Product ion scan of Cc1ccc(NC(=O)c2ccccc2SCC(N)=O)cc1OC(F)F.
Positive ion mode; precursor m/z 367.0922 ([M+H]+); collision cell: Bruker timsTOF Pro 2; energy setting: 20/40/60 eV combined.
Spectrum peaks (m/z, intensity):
strong (>30%): 152.017
medium (5-30%): 109.011 137.007 154.014 166.033 186.073 194.028 308.055
weak (<5%): 134.007 151.022 322.071 350.065
Ion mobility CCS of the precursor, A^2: 185.7
